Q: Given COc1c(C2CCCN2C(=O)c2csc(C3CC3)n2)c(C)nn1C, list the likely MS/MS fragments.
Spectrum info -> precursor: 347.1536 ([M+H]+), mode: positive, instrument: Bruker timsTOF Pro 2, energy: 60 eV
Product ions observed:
> 30 % | 97.011, 124.022, 152.017
5–30 % | 80.050, 149.072
≤ 5 % | 84.975, 106.065, 122.006
